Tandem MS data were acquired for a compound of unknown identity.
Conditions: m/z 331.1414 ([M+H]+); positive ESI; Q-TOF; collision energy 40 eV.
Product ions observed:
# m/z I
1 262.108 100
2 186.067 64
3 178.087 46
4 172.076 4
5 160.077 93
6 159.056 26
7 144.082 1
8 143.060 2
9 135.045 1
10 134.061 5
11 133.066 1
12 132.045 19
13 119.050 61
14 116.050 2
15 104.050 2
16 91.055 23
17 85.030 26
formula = C16H18N4O4
groups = carboxylic acid, amide, benzene ring, morpholine
smiles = O=C(O)CC1CN(C(=O)c2ccccc2Cn2cncn2)CCO1
